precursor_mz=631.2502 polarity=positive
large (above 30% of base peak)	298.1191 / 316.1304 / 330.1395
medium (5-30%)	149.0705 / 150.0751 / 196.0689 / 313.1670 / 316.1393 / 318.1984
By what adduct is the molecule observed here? [2M+H]+
Neutral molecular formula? C16H17N3O4
Calculated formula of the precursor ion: C32H35N6O8+
Structure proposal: c1nn2c(c1C(=O)Nc1ccc(C(=O)O)c(OC)c1)CCCC2
Instrument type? Bruker timsTOF Pro 2
Which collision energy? 20/40/60 eV combined
Collision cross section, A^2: 269.3
